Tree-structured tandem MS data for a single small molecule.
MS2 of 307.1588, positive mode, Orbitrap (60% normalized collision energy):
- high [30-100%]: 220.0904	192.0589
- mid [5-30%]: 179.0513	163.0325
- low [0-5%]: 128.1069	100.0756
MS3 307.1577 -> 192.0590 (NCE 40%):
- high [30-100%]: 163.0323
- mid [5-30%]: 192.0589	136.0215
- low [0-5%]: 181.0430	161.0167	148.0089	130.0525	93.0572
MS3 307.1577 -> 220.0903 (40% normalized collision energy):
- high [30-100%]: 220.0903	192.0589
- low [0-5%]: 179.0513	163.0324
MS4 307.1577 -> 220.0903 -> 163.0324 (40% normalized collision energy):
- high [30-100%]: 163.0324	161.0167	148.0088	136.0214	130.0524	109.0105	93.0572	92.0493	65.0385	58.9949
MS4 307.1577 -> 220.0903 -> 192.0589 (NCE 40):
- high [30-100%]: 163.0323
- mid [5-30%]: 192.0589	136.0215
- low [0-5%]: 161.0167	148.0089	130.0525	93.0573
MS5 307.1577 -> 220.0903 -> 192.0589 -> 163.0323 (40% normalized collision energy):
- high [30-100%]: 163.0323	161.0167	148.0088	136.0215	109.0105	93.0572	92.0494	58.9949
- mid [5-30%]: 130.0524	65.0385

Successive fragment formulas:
C15H23N4OS+ -(C6H13NO)-> C9H10N3S+
C15H23N4OS+ -(C4H9NO)-> C11H14N3S+ -(C3H7N)-> C8H7N2S+
C15H23N4OS+ -(C4H9NO)-> C11H14N3S+ -(C2H4)-> C9H10N3S+ -(CH3N)-> C8H7N2S+
Q: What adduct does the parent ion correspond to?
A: [M+H]+
Q: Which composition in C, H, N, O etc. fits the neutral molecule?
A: C15H22N4OS
Q: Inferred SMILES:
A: Cc1sc2ncnc(NCCCN3CCOCC3)c2c1C
Q: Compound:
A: N-(5,6-dimethylthieno[2,3-d]pyrimidin-4-yl)-N-[3-(4-morpholinyl)propyl]amine
